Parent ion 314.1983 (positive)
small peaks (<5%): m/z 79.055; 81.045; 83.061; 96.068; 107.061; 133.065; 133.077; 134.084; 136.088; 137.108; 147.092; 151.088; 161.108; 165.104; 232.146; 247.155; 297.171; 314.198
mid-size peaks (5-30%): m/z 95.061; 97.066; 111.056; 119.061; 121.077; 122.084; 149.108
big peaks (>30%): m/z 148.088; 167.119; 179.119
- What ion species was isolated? [M+H]+
- Candidate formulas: C17H23N5O (+2.4 ppm), C16H28ClN3O (-3.4 ppm), C9H27N7O3S (+4.5 ppm), C11H28ClN5O3 (+9.4 ppm); 16 CHNOPSFCl formulas within 10 ppm
- Chemical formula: C17H23N5O
- Ring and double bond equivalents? 9
- What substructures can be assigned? imidazole, pyrimidine
- What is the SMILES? C1(c2nccn2C)OCCCC1CNc1ccnc(C2CC2)n1
- Which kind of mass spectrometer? Bruker timsTOF Pro 2
- CE: 40 eV
- Collision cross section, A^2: 178.2
